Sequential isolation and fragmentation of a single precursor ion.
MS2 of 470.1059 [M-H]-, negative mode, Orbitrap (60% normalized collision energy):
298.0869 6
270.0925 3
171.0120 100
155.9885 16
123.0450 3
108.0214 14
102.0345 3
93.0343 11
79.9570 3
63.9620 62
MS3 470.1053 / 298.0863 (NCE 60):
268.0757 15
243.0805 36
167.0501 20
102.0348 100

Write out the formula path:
C27H20NO5S-, minus C7H8O3S gives C20H12NO2-
FORMULA: C27H21NO5S
SMILES: COc1ccc(S(=O)(=O)Nc2cc(-c3c(O)ccc4ccccc34)c(O)c3ccccc23)cc1
